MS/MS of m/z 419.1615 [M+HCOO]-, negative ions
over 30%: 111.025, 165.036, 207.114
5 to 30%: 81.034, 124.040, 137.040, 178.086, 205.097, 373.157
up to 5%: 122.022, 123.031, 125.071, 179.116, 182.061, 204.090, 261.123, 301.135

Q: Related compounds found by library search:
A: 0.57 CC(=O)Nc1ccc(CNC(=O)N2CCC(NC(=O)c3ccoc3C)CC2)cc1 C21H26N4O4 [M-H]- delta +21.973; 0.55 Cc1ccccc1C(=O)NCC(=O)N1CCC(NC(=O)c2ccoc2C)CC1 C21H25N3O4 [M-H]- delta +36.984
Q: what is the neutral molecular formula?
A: C20H23FN2O4
Q: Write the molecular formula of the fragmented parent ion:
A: C21H24FN2O6-
Q: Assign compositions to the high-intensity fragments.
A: 373.157 C20H22FN2O4-; 207.114 C11H15N2O2-; 205.097 C11H13N2O2-; 178.086 C10H12NO2-; 165.036 C9H6FO2-; 137.040 C8H6FO-; 111.025 C6H4FO-; 81.034 C5H5O-
Q: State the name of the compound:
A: N-{1-[2-(3-fluorophenoxy)propanoyl]piperidin-4-yl}-2-methylfuran-3-carboxamide
Q: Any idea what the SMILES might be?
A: Cc1occc1C(=O)NC1CCN(C(=O)C(C)Oc2cccc(F)c2)CC1
Q: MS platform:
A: Bruker timsTOF Pro 2
Q: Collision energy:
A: 40 eV
Q: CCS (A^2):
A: 203.7
